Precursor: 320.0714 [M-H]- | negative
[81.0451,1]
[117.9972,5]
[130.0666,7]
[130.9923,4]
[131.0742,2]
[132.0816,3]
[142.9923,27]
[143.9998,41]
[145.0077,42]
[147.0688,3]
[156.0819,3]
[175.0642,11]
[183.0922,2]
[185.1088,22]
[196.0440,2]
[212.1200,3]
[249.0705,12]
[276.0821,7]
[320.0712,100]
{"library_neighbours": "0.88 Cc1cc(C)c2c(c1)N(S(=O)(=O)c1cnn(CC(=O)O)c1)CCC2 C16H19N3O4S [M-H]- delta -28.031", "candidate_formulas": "C14H15N3O4S (+1.1 ppm), C8H21Cl2N5O2S (-1.9 ppm), C12H12FN7OS (-6.6 ppm); 71 CHNOPSFCl formulas within 10 ppm", "formula": "C14H15N3O4S", "fragments": "276.0821 C13H14N3O2S-, 175.0642 C10H9NO2-, 145.0077 C4H5N2O2S-, 143.9998 C4H4N2O2S-, 142.9923 C4H3N2O2S-", "rdbe": "9", "smiles": "C(=O)(O)c1cccc2c1CCCN2S(=O)(=O)c1cnn(C)c1", "instrument": "Bruker timsTOF Pro 2", "collision_energy": "20 eV", "ccs": "165.2"}
